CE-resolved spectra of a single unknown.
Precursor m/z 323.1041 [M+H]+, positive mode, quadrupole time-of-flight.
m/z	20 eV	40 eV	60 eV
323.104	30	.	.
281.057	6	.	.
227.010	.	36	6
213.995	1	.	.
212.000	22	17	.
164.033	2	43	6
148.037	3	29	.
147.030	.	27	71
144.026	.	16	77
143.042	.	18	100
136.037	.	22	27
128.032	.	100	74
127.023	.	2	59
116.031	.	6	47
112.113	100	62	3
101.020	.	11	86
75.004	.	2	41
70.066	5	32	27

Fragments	227.010 C6H6F3N2O2S+; 212.000 C6H5F3NO2S+; 148.037 C6H5F3N+; 112.113 C7H14N+; 70.066 C4H8N+
Formula	C13H17F3N2O2S
Smiles	CC(C)N(C1CCC1)S(=O)(=O)c1ccc(C(F)(F)F)nc1
Name	N-cyclobutyl-N-(propan-2-yl)-6-(trifluoromethyl)pyridine-3-sulfonamide
